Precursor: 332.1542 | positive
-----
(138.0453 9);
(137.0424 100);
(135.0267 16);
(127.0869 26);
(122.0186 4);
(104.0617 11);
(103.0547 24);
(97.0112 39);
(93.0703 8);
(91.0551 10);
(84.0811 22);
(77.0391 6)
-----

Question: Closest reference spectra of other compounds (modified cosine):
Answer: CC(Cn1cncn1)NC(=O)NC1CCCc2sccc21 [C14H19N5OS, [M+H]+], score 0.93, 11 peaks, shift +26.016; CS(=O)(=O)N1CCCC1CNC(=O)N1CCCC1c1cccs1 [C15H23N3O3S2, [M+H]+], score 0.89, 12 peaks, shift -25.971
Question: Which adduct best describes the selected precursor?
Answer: [M+H]+
Question: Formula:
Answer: C16H21N5OS
Question: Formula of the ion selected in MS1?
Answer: C16H22N5OS+
Question: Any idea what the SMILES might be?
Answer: O=C(NC1CCCc2sccc21)N1CCCC1Cn1ccnn1
Question: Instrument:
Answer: Bruker timsTOF Pro 2
Question: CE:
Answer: 60 eV
Question: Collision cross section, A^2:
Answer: 260.0
